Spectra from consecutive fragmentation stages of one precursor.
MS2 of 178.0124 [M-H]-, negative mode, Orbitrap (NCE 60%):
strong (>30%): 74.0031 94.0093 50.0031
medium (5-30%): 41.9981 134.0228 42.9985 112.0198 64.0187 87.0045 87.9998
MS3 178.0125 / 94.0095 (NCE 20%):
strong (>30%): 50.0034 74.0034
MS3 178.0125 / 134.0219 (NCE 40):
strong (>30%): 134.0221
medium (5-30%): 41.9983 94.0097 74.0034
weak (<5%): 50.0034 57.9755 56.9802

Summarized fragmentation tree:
C6H3F3NO2-, minus CH2F2O2 gives C5HFN-
C6H3F3NO2-, minus CO2 gives C5H3F3N-
Composition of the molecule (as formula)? C6H4F3NO2
Structure, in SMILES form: C(=O)(O)c1ccc(C(F)(F)F)[nH]1
